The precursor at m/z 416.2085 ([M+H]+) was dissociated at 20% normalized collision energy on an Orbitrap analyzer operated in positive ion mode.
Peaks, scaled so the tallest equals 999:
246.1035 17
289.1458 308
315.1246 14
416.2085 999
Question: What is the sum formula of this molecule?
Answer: C21H26FN5O3
Question: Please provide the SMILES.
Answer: COc1ccc(-c2ncnc(N3CCN(C(=O)NC4CCOCC4)CC3)c2F)cc1
